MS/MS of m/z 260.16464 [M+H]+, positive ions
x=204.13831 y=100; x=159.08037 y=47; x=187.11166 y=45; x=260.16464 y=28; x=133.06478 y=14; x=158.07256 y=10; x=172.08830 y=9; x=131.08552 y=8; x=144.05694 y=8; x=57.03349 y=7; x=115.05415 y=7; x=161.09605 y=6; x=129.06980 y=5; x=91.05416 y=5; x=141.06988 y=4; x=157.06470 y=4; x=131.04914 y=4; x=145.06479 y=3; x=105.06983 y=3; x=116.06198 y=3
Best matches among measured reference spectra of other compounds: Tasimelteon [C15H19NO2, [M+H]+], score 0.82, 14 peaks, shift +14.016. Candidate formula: C16H21NO2. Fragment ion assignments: 204.13831 C13H18NO+, 187.11166 C13H15O+, 159.08037 C11H11O+, 158.07256 C11H10O+, 133.06478 C9H9O+. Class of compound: Indanes. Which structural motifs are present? amide, benzene ring. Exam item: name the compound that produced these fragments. Ramelteon. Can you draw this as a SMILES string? CCC(=O)NCCC1CCc2ccc3c(c21)CCO3. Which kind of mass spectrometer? Orbitrap ID-X, MSn scans merged into one pseudo-MS2. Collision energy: merged NCE 20/30/40/60.
